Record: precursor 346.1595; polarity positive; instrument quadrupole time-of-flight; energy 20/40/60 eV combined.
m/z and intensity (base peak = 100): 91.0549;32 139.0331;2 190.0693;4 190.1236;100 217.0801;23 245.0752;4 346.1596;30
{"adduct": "[M+H]+", "neutral_mass": "345.1511", "precursor_ion": "C18H24N3O2S+", "fragments": "245.0752 C13H13N2OS+, 217.0801 C12H13N2S+, 190.1236 C12H16NO+, 91.0549 C7H7+", "diagnostic_ions": "91.0549 = benzyl/tropylium", "formula": "C18H23N3O2S", "rdbe": "9", "groups": "amide, alcohol, tertiary amine, benzene ring, piperidine, thiazole", "smiles": "CCc1cnc(NC(=O)C(c2ccccc2)N2CCC(O)CC2)s1", "name": "N-(5-ethyl-1,3-thiazol-2-yl)-2-(4-hydroxypiperidin-1-yl)-2-phenylacetamide"}
